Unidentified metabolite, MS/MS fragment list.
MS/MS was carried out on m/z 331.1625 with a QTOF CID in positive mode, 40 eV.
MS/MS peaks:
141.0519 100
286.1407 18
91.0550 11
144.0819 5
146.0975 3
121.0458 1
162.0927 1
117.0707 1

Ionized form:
[M+H]+
Detected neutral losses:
CH3NO (formamide (or NH3 + CO)) to 286.1407
Which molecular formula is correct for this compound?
C19H20F2N2O
Compound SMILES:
C(N)(=O)C1(c2ccccc2)CCN(Cc2ccc(C(F)F)cc2)C1
